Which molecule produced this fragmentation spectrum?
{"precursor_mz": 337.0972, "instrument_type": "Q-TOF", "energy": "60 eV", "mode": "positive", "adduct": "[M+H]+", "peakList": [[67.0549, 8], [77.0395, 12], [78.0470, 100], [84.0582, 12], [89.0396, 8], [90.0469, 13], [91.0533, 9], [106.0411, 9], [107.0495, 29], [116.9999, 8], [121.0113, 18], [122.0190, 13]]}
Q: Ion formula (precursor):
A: C14H17N4O4S+
Q: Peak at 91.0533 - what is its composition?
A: C7H7+
Q: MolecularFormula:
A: C14H16N4O4S
Q: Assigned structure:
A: O=c1[nH]nc(SCc2ccc([N+](=O)[O-])cc2)n1CC1CCCO1
